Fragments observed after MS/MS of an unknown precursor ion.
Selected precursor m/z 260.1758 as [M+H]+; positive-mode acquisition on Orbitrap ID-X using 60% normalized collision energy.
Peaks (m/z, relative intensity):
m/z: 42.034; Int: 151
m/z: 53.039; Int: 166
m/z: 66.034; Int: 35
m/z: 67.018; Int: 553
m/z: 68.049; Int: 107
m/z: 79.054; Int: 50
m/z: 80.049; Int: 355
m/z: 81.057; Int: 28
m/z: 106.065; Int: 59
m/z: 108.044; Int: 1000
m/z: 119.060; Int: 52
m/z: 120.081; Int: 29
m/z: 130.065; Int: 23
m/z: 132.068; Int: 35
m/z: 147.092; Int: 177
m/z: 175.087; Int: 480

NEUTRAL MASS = 259.1685
PRECURSOR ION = C15H22N3O+
FRAGMENTS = 175.087 C10H11N2O+, 147.092 C9H11N2+, 119.060 C7H7N2+, 80.049 C5H6N+, 68.049 C4H6N+, 67.018 C4H3O+, 53.039 C4H5+, 42.034 C2H4N+
FORMULA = C15H21N3O
RDBE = 7
GROUPS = amide; pyrimidine
SMILES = C1CC(CNC(=O)c2c(C)nc(C3CC3)nc2C)C1
